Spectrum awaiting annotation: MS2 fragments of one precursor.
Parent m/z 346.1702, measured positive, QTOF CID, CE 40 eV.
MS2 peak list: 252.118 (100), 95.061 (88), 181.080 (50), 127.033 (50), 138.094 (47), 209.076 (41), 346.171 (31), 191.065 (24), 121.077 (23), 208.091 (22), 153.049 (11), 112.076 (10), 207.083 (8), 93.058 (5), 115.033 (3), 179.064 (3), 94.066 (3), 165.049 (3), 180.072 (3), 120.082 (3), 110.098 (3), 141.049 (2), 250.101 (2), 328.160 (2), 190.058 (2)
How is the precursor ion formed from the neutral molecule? [M+H]+. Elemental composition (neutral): C17H23N5OS. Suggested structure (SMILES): Cc1csc(N2CCC(C(=O)NCCNc3ccncc3)CC2)n1.
